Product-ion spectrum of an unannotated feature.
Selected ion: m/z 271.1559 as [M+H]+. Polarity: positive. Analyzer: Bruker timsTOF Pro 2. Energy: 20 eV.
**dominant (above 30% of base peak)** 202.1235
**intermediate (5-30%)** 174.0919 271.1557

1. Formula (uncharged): C15H18N4O
2. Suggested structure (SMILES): n1(CCC(=O)N2CCCc3cccc(C)c32)cncn1
